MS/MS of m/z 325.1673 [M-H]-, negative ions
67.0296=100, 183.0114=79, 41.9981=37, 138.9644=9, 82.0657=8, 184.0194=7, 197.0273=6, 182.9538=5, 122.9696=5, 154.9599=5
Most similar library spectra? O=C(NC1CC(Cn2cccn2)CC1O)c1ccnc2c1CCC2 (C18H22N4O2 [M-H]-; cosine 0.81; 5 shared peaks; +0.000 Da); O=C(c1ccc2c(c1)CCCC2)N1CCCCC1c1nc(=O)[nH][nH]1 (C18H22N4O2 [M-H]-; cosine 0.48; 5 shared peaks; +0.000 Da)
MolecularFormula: C18H22N4O2
Structural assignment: CC(C)n1nccc1C(=O)NC1CCC(=O)NC1c1ccccc1
MS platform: Orbitrap ID-X
CE: NCE 60%
